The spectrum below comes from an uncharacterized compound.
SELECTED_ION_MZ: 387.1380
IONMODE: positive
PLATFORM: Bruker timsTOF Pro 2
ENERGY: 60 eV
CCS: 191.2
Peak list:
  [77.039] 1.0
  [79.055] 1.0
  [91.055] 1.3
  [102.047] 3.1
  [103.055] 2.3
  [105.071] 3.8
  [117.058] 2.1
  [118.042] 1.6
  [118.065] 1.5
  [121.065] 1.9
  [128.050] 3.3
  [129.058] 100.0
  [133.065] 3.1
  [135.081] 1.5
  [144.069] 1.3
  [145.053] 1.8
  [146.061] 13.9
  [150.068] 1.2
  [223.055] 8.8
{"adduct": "[M+H]+", "neutral_mass": "386.1300", "precursor_ion": "C20H23N2O4S+", "fragments": "146.061 C9H8NO+; 133.065 C9H9O+; 129.058 C9H7N+; 128.050 C9H6N+; 105.071 C8H9+", "formula": "C20H22N2O4S", "rdbe": "11", "groups": "methoxy; sulfonamide; benzene ring; pyridine", "smiles": "N(C)(C(COC)c1ccc(OC)cc1)S(=O)(=O)c1cccc2cnccc12", "name": "N-[2-methoxy-1-(4-methoxyphenyl)ethyl]-N-methylisoquinoline-5-sulfonamide"}
